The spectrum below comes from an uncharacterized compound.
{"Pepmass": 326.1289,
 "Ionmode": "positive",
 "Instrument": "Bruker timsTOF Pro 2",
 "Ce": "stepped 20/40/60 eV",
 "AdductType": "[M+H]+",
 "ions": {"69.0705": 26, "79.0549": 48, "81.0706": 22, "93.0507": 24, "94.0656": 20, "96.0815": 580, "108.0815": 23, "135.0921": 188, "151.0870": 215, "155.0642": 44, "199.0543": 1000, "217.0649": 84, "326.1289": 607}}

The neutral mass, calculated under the [M+H]+ assumption, is 326.1289 - 1.0073 = 325.1216 Da.
Accurate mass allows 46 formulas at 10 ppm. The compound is C13H19N5O3S (+2.3 ppm, 7 rings plus double bonds).
Fragments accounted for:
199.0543 C8H11N2O2S+, loss of C5H9N3O
155.0642 C7H11N2S+, loss of C6H9N3O3
135.0921 C8H11N2+, loss of C5H9N3O3S
Q: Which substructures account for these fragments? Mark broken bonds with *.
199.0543 *S(=O)(=O)c1cn2c(n1)CCCC2C
135.0921 *c1cn2c(n1)CCCC2C
The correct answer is 5-methyl-N-[5-(propan-2-yl)-1,2,4-oxadiazol-3-yl]-5H,6H,7H,8H-imidazo[1,2-a]pyridine-2-sulfonamide, C13H19N5O3S, SMILES CC(C)c1nc(NS(=O)(=O)c2cn3c(n2)CCCC3C)no1.
